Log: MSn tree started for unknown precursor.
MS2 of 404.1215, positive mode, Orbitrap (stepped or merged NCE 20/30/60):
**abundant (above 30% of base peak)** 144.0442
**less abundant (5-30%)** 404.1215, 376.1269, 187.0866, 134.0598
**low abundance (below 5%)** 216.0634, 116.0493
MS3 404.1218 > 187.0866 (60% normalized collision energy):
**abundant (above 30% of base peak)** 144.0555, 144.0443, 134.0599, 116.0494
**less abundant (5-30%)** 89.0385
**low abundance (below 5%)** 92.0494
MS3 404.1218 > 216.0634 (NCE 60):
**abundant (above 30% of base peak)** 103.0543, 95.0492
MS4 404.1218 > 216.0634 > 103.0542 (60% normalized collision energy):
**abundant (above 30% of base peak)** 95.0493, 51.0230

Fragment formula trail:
C20H17F3N3O3+ -(C9H6F3NO2)-> C11H11N2O+
C20H17F3N3O3+ -(C10H8N2O2)-> C10H9F3NO+
Which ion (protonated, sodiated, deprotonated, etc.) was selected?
[M+H]+
Give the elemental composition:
C20H16F3N3O3
Putative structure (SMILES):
O=C1NCCN(C(=O)c2ccc3cc[nH]c3c2)C1c1ccc(OC(F)(F)F)cc1
